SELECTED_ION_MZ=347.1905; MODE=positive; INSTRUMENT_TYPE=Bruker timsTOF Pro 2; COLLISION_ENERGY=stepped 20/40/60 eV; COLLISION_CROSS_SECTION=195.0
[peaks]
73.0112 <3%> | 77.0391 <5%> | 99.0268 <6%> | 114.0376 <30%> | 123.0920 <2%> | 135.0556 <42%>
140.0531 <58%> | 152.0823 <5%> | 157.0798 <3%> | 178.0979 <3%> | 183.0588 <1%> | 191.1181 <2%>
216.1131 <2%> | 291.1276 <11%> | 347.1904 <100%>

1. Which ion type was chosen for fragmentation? [M+H]+
2. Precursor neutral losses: C4H8 (butene) to 291.1276
3. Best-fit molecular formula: C18H26N4OS
4. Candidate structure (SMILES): C(C)(C)(C)n1nc(C2CC2)cc1C(=O)NC(C)c1sc(C)nc1C
